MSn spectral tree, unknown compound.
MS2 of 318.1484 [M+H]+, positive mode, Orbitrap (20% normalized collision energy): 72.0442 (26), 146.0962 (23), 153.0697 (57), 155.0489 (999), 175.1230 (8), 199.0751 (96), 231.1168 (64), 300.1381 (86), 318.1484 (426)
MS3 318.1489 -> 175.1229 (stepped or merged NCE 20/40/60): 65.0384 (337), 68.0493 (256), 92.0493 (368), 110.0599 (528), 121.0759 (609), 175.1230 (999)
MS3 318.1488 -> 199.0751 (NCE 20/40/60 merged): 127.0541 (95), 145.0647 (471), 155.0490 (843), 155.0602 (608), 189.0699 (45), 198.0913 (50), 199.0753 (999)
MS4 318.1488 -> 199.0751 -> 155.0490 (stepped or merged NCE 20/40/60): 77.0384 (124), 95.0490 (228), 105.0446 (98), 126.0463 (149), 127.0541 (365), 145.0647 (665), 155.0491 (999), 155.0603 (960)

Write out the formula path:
C21H20NO2+ -(C8H9N)-> C13H11O2+ -(C2H4O)-> C11H7O+
- State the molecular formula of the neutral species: C21H19NO2
- What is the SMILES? O=C(c1ccc2ccccc2c1)N1CCOC(c2ccccc2)C1
